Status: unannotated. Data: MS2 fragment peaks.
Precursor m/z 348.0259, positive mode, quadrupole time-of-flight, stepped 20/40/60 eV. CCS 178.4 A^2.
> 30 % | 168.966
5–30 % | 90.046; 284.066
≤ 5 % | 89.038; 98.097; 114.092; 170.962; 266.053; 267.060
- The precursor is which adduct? [M+H]+
- Neutral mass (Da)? 347.0191
- What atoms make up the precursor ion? C13H19BrNO3S+
- Which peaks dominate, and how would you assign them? 168.966 C7H6Br+; 98.097 C6H12N+; 90.046 C7H6+; 89.038 C7H5+
- Propose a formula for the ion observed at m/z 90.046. C7H6+
- Neutral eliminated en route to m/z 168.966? C6H13NO3S
- Empirical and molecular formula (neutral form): C13H18BrNO3S
- RDBE: 5
- Does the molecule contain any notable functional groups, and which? alcohol; sulfonamide; benzene ring; aryl bromide
- Structural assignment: O=S(=O)(Cc1ccc(Br)cc1)NC1CCCCC1O
